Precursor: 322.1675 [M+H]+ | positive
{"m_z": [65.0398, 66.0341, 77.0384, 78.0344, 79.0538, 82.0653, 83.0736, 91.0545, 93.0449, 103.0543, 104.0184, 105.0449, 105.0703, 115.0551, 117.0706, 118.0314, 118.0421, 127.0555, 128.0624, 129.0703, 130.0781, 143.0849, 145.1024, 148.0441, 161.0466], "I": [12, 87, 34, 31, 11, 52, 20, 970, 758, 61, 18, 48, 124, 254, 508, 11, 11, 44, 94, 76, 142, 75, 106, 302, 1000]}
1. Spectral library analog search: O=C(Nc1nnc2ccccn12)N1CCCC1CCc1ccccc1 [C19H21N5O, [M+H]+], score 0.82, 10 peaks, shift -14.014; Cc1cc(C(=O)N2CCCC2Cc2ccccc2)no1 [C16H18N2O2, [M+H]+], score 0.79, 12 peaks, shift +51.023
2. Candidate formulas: C15H20FN5O2 (+0.4 ppm), C12H24ClF4N3 (+2.3 ppm), C14H27NO5S (-2.4 ppm), C18H19N5O (+3.9 ppm), C13H19F4N5 (+8.0 ppm); 24 CHNOPSFCl formulas within 10 ppm
3. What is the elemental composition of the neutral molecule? C18H19N5O
4. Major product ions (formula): 161.0466 C7H5N4O+, 93.0449 C5H5N2+, 91.0545 C7H7+
5. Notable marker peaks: 91.0545 = benzyl/tropylium
6. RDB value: 12
7. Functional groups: urea, benzene ring, pyridine, pyrrolidine
8. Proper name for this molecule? 3-benzyl-N-{[1,2,4]triazolo[4,3-a]pyridin-3-yl}pyrrolidine-1-carboxamide
9. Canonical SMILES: O=C(Nc1nnc2ccccn12)N1CCC(Cc2ccccc2)C1
10. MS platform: Bruker timsTOF Pro 2
11. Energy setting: 60 eV
12. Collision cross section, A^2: 174.4
